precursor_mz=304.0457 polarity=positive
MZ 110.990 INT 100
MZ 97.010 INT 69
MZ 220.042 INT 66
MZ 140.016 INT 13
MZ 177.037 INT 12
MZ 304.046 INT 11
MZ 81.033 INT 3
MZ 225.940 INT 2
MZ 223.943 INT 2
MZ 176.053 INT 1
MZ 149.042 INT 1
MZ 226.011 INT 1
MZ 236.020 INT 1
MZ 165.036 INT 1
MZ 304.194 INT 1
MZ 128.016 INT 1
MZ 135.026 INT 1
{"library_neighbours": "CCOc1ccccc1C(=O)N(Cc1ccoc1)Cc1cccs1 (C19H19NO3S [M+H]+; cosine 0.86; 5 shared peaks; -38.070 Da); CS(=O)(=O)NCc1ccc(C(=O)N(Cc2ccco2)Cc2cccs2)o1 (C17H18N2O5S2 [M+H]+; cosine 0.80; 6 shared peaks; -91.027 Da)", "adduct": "[M+H]+", "neutral_mass": "303.0388", "candidate_formulas": "C15H13NO2S2 (-1.1 ppm), C14H9NO7 (+1.7 ppm), C12H11F2NO4S (+2.4 ppm); 28 CHNOPSFCl formulas within 5 ppm", "formula": "C15H13NO2S2", "fragments": "220.042 C11H10NO2S+, 177.037 C10H9OS+, 140.016 C6H6NOS+, 110.990 C5H3OS+, 97.010 C5H5S+, 81.033 C5H5O+", "smiles": "c1cc(C(=O)N(Cc2ccoc2)Cc2cccs2)cs1", "instrument": "Orbitrap ID-X", "collision_energy": "15% (normalized)"}
